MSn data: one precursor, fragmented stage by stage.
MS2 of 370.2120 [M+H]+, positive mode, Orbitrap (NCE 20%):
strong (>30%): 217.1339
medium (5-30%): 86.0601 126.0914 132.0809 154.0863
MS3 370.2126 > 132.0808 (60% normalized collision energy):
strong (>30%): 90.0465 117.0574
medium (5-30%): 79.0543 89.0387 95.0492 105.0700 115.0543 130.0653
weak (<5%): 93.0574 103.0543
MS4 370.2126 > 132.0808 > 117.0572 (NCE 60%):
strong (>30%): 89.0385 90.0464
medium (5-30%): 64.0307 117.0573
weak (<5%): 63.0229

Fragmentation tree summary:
C21H28N3O3+ -(C12H18N2O3)-> C9H10N+ -(CH3)-> C8H7N+
- Which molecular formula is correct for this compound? C21H27N3O3
- Putative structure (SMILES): CC(NC(=O)C1CCC1)C(=O)N1CCOCC1Cc1c[nH]c2ccccc12
